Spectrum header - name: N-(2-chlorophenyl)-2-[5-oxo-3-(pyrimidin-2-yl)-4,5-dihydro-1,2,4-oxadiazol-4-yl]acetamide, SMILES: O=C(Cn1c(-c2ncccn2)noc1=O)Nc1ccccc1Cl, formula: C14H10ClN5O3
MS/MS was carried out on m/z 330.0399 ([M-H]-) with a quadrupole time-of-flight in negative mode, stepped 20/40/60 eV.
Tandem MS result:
+++ (30-100%): m/z 151.0070 / 163.0263 [C6H3N4O2-]
++ (5-30%): m/z 119.0362 [C5H3N4-] / 204.0340 / 209.0130 / 330.0410 [C14H9ClN5O3-]
+ (0-5%): m/z 115.0302 / 126.0113 [C6H5ClN-]
Collision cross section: 165.9
